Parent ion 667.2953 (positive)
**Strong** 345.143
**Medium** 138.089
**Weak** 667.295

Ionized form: [2M+Na]+. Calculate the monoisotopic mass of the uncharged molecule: 322.1529. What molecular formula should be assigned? C16H22N2O5. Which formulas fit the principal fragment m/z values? 345.143 C16H22N2NaO5+; 138.089 C6H13NNaO+. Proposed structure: COC(=O)c1ccc(NC(=O)N(C)C2(CO)CCC2)c(OC)c1. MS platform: Bruker timsTOF Pro 2. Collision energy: stepped 20/40/60 eV. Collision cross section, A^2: 248.0.
